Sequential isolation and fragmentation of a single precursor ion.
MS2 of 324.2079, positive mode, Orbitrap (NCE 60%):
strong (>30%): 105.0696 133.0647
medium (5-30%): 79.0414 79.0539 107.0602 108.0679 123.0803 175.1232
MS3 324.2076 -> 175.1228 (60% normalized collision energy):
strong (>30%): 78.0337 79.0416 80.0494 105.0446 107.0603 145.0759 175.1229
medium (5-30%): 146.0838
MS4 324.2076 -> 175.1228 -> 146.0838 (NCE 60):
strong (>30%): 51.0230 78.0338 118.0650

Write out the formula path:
C20H26N3O+ -(C9H11NO)-> C11H15N2+ -(C2H5)-> C9H10N2+
Q: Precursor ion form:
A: [M+H]+
Q: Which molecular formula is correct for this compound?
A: C20H25N3O
Q: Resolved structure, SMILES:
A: Cc1ccc(C)c(C(=O)NCC2CCN(c3ccncc3)CC2)c1
